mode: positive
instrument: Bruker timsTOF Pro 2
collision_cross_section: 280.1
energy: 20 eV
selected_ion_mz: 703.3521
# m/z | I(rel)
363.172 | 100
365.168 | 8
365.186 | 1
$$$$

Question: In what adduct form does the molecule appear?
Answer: [2M+Na]+
Question: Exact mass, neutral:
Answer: 340.1821
Question: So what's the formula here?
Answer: C17H28N2O3S
